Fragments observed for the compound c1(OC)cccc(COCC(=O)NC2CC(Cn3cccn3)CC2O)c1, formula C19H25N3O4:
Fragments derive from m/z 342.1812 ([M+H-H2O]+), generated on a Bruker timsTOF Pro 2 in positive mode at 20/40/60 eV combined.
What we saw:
(69.0446 0.08)
(77.0385 0.16)
(78.0462 0.07)
(79.0543 0.13)
(91.0547 0.35)
(106.0412 0.04)
(121.0651 1.00)
(147.0929 0.08)
(342.1811 0.80)
CCS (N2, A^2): 178.7
